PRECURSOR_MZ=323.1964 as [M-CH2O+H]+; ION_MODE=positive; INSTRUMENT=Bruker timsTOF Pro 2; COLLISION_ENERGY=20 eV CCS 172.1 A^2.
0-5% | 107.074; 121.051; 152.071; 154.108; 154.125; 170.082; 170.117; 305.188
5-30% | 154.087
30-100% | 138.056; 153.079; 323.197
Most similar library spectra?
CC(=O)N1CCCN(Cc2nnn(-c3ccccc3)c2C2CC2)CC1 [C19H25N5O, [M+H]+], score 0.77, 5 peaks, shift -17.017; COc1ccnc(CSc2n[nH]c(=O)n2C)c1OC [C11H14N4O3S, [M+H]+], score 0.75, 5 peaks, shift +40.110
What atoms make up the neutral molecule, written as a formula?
C18H28N2O5
Canonical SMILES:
COC(=O)C1CC2C(CCC(C)N2C(=O)C2CCCN(C(C)=O)C2)O1
